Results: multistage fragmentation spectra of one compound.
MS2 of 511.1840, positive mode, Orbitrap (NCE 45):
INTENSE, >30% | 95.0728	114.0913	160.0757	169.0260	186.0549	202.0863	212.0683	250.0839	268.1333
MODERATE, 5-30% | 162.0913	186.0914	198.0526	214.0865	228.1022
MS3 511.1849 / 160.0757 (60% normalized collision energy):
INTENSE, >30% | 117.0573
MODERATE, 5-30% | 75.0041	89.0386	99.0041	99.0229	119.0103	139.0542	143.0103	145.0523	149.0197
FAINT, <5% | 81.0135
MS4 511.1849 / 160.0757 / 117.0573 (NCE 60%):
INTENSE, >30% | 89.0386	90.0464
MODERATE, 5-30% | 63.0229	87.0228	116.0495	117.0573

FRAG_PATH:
C28H26F3N2O4+, minus C18H16F3NO3 gives C10H10NO+, minus C2H3O gives C8H7N+
adduct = [M+H]+
formula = C28H25F3N2O4
smiles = C(#Cc1cc(F)cc(F)c1F)CN1CCC(CCC(=O)c2ccnc3ccc(OC)cc23)C(C(=O)O)C1
